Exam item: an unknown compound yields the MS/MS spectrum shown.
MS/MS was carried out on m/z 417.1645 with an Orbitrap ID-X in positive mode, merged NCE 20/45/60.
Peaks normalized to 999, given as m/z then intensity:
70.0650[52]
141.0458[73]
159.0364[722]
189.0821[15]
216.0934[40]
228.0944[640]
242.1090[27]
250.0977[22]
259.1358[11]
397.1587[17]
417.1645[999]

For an [M+H]+ ion, the uncharged species has mass 417.1645 - 1.0073 = 416.1572 Da.
82 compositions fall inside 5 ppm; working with C20H19F3N6O (0.0 ppm; RDBE 13).
With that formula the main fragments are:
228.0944 C10H12F2N3O+, loss of C10H8FN3
216.0934 C12H11FN3+, loss of C8H9F2N3O
159.0364 C6H5F2N2O+, loss of C14H15FN4
141.0458 C6H6FN2O+, loss of C14H14F2N4
70.0650 C4H8N+, loss of C16H12F3N5O
Cleavage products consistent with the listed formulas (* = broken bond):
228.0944 *CCN(CC*)C(=O)c1cn(C)nc1C(F)F
159.0364 *C(=O)c1cn(C)nc1C(F)F
The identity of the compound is Cn1cc(C(=O)N2CCN(c3ncnc(-c4ccccc4)c3F)CC2)c(C(F)F)n1, formula C20H19F3N6O.
